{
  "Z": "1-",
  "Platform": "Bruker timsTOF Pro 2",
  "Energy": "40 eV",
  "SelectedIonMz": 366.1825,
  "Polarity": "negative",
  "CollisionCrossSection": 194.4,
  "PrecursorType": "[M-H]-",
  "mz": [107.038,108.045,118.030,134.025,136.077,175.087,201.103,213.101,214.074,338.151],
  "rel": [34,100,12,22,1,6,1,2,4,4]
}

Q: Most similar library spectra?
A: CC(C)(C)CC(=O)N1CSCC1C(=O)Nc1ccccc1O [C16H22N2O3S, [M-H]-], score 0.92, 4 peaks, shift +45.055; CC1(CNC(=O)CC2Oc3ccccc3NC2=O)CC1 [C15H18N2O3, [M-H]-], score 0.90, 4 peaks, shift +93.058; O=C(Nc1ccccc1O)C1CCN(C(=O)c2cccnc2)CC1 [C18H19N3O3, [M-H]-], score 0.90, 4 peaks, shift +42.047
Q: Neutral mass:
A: 367.1896
Q: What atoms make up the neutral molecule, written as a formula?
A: C21H25N3O3
Q: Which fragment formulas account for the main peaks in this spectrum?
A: 134.025 C7H4NO2-, 108.045 C6H6NO-, 107.038 C6H5NO-
Q: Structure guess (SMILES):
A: CCOc1ccccc1NC(=O)C(C)Nc1cccc(N2CCCC2=O)c1
